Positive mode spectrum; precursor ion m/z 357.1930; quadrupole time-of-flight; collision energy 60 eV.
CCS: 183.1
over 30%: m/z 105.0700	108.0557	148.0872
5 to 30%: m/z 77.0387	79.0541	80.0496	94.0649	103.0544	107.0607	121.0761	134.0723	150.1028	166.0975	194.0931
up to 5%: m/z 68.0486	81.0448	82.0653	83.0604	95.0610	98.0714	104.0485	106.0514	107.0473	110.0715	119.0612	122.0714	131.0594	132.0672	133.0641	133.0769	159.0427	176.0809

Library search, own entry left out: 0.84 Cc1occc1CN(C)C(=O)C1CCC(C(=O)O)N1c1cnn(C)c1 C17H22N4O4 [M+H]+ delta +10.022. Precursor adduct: [M+H]+. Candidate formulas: C12H24N10OS (+0.6 ppm), C19H24N4O3 (+2.5 ppm), C15H32O7S (-3.2 ppm); 48 CHNOPSFCl formulas within 10 ppm. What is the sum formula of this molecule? C19H24N4O3. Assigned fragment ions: 194.0931 C9H12N3O2+, 148.0872 C8H10N3+, 108.0557 C5H6N3+, 105.0700 C8H9+, 80.0496 C5H6N+. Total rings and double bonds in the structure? 10. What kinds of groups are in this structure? carboxylic acid; amide; benzene ring; pyrrolidine; pyrazole. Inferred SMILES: Cc1ccccc1CN(C)C(=O)C1CCC(C(=O)O)N1c1cnn(C)c1.
